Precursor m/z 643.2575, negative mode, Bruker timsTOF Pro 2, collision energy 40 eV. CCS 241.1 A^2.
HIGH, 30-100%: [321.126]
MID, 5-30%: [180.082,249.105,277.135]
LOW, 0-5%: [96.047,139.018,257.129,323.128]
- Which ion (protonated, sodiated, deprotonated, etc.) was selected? [2M-H]-
- Composition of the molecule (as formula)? C16H19FN2O4
- What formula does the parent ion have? C32H37F2N4O8-
- Ring/double-bond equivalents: 8
- Identify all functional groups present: carboxylic acid; amide; aniline nitrogen; benzene ring; morpholine; pyrrolidine; aryl fluoride
- SMILES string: O=C(O)C1CCCN1C(=O)c1ccc(N2CCOCC2)c(F)c1
